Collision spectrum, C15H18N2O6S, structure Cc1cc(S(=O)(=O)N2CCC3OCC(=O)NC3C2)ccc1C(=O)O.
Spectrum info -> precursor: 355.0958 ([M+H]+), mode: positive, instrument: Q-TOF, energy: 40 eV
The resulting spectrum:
S (over 30%):
273.123 337.085 [C15H17N2O5S+]
M (5 to 30%):
91.054 [C7H7+] 119.050 [C8H7O+] 135.045 [C8H7O2+]
W (up to 5%):
82.066 [C5H8N+] 97.076 [C5H9N2+] 98.061 [C5H8NO+] 107.050 [C7H7O+] 109.075 [C6H9N2+] 117.033 [C8H5O+] 126.056 [C6H8NO2+] 155.084 163.051 280.064 [C13H14NO4S+]
CCS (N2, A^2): 199.1
